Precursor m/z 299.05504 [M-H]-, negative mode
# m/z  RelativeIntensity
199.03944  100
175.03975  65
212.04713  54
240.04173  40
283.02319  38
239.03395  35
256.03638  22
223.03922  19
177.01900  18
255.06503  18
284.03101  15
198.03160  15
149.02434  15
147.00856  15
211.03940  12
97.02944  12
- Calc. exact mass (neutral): 300.0634
- what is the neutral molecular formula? C16H12O6
- Assigned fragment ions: 283.02319 C15H7O6-, 256.03638 C14H8O5-, 255.06503 C15H11O4-, 240.04173 C14H8O4-, 239.03395 C14H7O4-, 223.03922 C14H7O3-, 177.01900 C9H5O4-, 175.03975 C10H7O3-
- Predicted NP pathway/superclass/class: Shikimates and Phenylpropanoids; Isoflavonoids
- Top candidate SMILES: COc1cc(O)cc2occ(-c3ccc(O)cc3O)c(=O)c12
- Compound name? Barpisoflavone A
- In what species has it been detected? Phaseolus coccineus, Lupinus luteus
- Which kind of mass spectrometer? Orbitrap ID-X
- CE: NCE 45%
